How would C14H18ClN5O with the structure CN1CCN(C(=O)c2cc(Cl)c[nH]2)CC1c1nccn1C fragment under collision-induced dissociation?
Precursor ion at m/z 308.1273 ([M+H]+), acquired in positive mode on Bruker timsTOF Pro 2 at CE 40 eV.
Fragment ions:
| m/z | height | Annotation |
| :--- | :--- | :--- |
| 226.0748 | 81 | C10H13ClN3O+ |
| 127.9901 | 34 | C5H3ClNO+ |
| 99.0922 | 999 | C5H11N2+ |
| 98.0841 | 41 | C5H10N2+ |
| 97.0764 | 97 | C5H9N2+ |
| 83.0609 | 395 | C4H7N2+ |
| 70.0656 | 61 | C4H8N+ |
CCS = 169.0
